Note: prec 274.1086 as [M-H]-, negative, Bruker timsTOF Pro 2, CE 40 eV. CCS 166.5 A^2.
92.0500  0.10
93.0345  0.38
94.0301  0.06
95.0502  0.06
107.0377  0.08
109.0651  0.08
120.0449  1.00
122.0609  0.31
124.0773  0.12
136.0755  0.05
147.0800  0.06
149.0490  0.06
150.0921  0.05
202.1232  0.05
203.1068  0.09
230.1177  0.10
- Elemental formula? C15H17NO4
- Which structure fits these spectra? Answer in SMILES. O=C(O)C1c2ccoc2CCN1C(=O)C1CC2CC2C1
